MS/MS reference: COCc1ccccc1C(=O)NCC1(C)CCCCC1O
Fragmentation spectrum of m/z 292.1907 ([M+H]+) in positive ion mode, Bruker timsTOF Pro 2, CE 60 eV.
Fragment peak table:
[65.0397, 35](C5H5+) [77.0396, 31](C6H5+)
[89.0391, 78](C7H5+) [91.0547, 1000](C7H7+)
[116.0499, 262](C8H6N+) [118.0420, 37](C8H6O+)
[118.0657, 54](C8H8N+) [119.0496, 205](C8H7O+)
[128.0503, 45](C9H6N+) [134.0607, 145](C8H8NO+)
[146.0607, 168](C9H8NO+) [149.0603, 56](C9H9O2+)
CCS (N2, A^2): 170.3
